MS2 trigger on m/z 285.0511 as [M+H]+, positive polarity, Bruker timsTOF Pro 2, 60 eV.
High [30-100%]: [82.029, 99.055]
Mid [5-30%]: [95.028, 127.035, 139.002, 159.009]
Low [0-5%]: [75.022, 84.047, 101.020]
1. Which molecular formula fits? C12H10F2N2O2S
2. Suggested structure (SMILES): o1nc(C)cc1NC(=O)CSc1ccc(F)cc1F
3. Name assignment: 2-[(2,4-difluorophenyl)sulfanyl]-N-(3-methyl-1,2-oxazol-5-yl)acetamide
